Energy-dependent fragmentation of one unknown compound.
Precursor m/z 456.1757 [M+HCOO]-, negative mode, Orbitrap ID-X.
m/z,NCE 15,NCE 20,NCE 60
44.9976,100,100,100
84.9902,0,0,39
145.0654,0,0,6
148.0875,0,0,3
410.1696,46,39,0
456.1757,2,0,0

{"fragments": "410.1696 C20H23F3N3O3-, 84.9902 CF3O-", "formula": "C20H24F3N3O3", "smiles": "c1ccc(OC(F)(F)F)cc1C1(NC(=O)CCc2cnn(C)c2C)CCOCC1"}
